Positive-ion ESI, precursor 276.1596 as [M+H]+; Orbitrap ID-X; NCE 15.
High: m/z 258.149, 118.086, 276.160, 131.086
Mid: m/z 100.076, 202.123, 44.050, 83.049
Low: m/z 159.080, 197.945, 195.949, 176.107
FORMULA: C16H21NO3
RDBE: 7
GROUPS: carboxylic acid, amide, benzene ring
SMILES: CC(NC(=O)C1CCc2ccccc2C1)C(C)C(=O)O
